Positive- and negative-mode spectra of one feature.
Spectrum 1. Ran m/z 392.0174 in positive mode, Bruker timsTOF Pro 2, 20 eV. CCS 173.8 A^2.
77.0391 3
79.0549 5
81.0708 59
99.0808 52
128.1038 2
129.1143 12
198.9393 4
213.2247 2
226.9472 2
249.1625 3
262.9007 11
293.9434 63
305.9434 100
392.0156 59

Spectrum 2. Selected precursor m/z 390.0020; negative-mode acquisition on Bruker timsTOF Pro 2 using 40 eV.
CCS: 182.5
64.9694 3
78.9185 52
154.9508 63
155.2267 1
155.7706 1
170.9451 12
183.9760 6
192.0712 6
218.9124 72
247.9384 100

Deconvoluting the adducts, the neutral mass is 391.0101 from 392.0174 as [M+H]+, 391.0093 from 390.0020 as [M-H]-.
1. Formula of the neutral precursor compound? C14H18BrNO5S
2. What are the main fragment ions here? from the [M-H]- precursor, 247.9384 C7H7BrNO2S-; 218.9124 C6H4BrO2S-; 170.9451 C6H4BrO-; 154.9508 C6H4Br-; 78.9185 Br-
3. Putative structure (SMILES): CN(CC1CCCOC1)S(=O)(=O)c1ccc(C(=O)O)cc1Br
